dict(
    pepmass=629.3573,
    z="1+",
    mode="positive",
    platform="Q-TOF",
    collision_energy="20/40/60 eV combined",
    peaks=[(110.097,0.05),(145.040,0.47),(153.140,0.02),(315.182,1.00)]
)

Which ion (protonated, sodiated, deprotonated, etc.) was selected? [2M+H]+
Chemical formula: C17H22N4O2
Write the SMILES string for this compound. CCCNC(=O)C1CCN(C(=O)c2cccc3[nH]ncc23)CC1
Name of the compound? 1-(1H-indazole-4-carbonyl)-N-propylpiperidine-4-carboxamide
